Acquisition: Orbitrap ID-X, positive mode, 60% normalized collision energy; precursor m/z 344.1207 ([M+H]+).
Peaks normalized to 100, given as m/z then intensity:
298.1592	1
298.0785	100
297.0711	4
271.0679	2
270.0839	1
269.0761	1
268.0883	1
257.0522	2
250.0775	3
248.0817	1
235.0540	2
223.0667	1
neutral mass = 343.1132
fragments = 298.0785 C16H10F2N3O+
neutral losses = C2H6O (ethanol) to 298.0785
formula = C18H15F2N3O2
smiles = CCOC(=O)c1cnc2nc(C)ccc2c1Nc1ccc(F)c(F)c1
